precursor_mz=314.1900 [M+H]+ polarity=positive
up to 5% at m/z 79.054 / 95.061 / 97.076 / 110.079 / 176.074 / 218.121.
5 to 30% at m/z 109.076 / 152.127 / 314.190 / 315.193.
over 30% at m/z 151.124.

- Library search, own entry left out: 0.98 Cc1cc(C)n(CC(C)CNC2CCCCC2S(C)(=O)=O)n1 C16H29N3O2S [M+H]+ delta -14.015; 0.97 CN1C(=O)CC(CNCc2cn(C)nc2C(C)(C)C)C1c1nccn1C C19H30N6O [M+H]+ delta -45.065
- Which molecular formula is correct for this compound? C15H27N3O2S
- Which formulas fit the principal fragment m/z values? 151.124 C9H15N2+, 109.076 C6H9N2+, 97.076 C5H9N2+
- Which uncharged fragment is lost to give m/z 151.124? C6H13NO2S
- Unsaturation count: 4
- Can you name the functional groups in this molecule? sulfone; secondary amine; pyrazole
- Top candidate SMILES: Cc1cc(C)n(CC(C)CNC2CCCC2S(C)(=O)=O)n1
- MS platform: Bruker timsTOF Pro 2
- Energy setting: 20/40/60 eV combined
- CCS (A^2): 167.9
